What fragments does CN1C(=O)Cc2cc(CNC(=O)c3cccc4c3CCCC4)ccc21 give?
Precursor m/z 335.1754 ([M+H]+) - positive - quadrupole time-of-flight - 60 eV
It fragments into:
m/e	intensity
77.039	0.026
79.054	0.025
91.054	0.096
103.054	0.028
105.070	0.046
115.055	0.044
117.057	0.184
130.066	0.156
131.073	0.132
131.086	0.050
132.081	1.000
160.076	0.515
